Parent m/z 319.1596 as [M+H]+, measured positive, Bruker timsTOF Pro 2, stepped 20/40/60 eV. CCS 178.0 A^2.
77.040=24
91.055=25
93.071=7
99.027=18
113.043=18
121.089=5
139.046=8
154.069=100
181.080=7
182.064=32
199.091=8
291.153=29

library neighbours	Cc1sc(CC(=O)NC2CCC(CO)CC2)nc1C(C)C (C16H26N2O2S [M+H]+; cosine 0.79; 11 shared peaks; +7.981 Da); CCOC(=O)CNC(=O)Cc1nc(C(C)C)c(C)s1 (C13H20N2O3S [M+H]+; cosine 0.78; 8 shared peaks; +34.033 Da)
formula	C16H22N4OS
neutral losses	N2 (nitrogen) to 291.153
rdbe	8
smiles	C#CCCC1(CCNC(=O)Cc2nc(C(C)C)c(C)s2)N=N1
